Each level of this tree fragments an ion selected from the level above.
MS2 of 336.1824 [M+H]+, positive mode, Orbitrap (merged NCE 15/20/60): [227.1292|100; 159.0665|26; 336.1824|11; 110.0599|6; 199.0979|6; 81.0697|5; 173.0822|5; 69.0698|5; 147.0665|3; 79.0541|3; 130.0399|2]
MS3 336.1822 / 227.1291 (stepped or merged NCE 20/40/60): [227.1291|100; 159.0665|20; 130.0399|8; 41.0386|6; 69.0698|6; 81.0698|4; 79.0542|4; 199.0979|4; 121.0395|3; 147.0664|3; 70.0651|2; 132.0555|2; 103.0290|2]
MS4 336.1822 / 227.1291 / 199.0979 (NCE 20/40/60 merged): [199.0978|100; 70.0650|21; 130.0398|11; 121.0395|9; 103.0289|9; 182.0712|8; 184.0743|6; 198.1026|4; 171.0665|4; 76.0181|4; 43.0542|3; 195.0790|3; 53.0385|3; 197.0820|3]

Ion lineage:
C19H22N5O+, minus C6H7NO gives C13H15N4+, minus C2H4 gives C11H11N4+
1. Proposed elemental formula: C19H21N5O
2. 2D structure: Cc1cnccc1OCC1CCN(c2ncnc3cnccc23)CC1
